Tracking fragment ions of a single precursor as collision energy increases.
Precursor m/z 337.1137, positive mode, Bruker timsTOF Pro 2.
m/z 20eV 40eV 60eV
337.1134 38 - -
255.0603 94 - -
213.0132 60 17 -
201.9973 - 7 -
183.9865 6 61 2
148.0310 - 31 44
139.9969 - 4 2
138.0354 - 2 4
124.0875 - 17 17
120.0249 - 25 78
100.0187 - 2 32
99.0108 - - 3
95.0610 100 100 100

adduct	[M+H]+
formula	C15H17FN4O2S
name	2-cyano-3-fluoro-N-[(1-methyl-1H-pyrazol-4-yl)methyl]-N-propylbenzene-1-sulfonamide
smiles	CCCN(Cc1cnn(C)c1)S(=O)(=O)c1cccc(F)c1C#N
